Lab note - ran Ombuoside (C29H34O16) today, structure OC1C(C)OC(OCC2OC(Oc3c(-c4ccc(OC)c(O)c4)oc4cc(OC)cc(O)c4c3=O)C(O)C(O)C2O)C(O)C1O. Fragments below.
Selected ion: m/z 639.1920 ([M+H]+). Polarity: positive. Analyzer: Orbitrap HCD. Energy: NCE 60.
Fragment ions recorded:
strong (>30%): 316.0576 331.0811
medium (5-30%): 71.0489 85.0282 167.0339 288.0630 299.0549
weak (<5%): 57.0333 151.0388 243.0653 260.0677 271.0604 287.0551
